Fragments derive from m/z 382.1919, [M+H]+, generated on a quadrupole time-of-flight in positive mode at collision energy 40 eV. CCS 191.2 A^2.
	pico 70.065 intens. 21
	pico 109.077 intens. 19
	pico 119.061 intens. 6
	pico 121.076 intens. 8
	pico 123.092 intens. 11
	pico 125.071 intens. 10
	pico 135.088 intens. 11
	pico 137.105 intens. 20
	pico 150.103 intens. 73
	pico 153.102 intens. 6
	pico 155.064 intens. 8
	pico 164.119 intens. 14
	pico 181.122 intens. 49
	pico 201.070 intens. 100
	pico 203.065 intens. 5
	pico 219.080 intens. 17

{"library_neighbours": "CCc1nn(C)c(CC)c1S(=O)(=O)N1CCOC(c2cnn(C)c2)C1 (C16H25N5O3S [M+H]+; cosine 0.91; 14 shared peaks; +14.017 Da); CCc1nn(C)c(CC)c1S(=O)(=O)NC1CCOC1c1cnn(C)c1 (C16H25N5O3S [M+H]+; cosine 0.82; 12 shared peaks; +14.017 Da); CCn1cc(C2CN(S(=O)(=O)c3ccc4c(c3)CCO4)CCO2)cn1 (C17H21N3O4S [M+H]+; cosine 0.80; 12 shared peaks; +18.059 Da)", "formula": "C17H27N5O3S", "precursor_ion": "C17H28N5O3S+", "fragments": "164.119 C9H14N3+; 150.103 C8H12N3+; 123.092 C7H11N2+; 109.077 C6H9N2+; 70.065 C4H8N+", "smiles": "n1(C)nc(CC)c(S(=O)(=O)N2CCOC(c3cnn(CC)c3)C2)c1CC"}
